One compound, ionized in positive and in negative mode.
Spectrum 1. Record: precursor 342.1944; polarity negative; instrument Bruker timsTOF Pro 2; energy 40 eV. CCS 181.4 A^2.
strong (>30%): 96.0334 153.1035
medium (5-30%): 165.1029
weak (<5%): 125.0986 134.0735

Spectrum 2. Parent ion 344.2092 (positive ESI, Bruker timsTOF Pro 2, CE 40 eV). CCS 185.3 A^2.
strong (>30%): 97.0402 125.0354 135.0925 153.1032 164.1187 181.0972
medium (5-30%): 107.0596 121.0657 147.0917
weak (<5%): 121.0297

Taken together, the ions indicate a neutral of 343.2017 from 342.1944 as [M-H]-, 343.2019 from 344.2092 as [M+H]+.
Elemental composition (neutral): C18H25N5O2. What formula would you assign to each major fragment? from the [M-H]- precursor, 165.1029 C9H13N2O-; 153.1035 C8H13N2O-. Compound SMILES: CC(C)Cn1[nH]c(CC(=O)N2CCCC(c3ncccn3)C2)cc1=O.
